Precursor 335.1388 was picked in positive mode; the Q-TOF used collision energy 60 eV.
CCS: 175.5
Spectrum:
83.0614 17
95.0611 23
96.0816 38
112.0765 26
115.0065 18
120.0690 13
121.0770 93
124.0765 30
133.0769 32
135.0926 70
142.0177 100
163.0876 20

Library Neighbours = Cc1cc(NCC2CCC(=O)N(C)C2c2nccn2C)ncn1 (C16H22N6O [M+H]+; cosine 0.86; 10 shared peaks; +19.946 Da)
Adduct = [M+H]+
Neutral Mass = 334.1309
Formula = C15H19ClN6O
Fragments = 142.0177 C5H5ClN3+, 124.0765 C7H10NO+, 120.0690 C7H8N2+, 115.0065 C4H4ClN2+, 112.0765 C6H10NO+, 96.0816 C6H10N+, 95.0611 C5H7N2+, 83.0614 C4H7N2+
Rdbe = 9
Smiles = n1ccn(C)c1C1C(CNc2ncc(Cl)cn2)CCC(=O)N1C
